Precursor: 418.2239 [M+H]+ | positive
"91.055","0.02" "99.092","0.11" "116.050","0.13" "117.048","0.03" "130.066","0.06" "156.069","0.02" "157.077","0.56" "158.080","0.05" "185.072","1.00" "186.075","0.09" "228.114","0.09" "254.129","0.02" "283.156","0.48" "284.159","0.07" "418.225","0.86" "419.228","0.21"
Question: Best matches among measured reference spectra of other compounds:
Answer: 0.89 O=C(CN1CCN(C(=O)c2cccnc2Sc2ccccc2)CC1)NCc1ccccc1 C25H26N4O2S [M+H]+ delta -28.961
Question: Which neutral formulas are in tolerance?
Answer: C24H27N5O2 (+0.4 ppm), C20H32FNO7 (+0.8 ppm), C14H34ClFN7O2P (-4.3 ppm), C17H32N5O5P (+6.0 ppm); 84 CHNOPSFCl formulas within 10 ppm
Question: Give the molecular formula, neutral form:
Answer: C24H27N5O2
Question: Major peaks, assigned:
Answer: 283.156 C16H19N4O+; 185.072 C11H9N2O+; 157.077 C10H9N2+; 116.050 C8H6N+; 99.092 C5H11N2+
Question: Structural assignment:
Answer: Cc1ccn(-c2cccc(C(=O)N3CCN(CC(=O)NCc4ccccc4)CC3)c2)n1
Question: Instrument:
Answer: Bruker timsTOF Pro 2
Question: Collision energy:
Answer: 20/40/60 eV combined
Question: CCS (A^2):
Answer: 211.8
